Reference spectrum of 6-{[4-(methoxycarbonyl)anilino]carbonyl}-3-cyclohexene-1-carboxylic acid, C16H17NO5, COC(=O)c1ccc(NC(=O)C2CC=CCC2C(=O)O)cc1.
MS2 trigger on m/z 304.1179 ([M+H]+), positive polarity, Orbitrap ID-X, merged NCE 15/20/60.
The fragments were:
m=79.0539 i=31, m=81.0696 i=31, m=120.0442 i=15,
m=122.0597 i=23, m=150.0547 i=34, m=152.0705 i=60,
m=178.0499 i=11, m=286.1072 i=100
